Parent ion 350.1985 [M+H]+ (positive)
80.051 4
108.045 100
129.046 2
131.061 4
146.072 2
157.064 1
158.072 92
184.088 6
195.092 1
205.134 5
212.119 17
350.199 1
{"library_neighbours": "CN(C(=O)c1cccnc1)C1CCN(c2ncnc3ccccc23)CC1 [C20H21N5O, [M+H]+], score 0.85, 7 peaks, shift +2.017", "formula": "C20H23N5O", "groups": "amide, benzene ring, piperidine, pyrimidine", "smiles": "CN(C(=O)c1cccn1C)C1CCN(c2ncnc3ccccc23)CC1", "instrument": "Bruker timsTOF Pro 2", "collision_energy": "40 eV", "ccs": "186.2"}
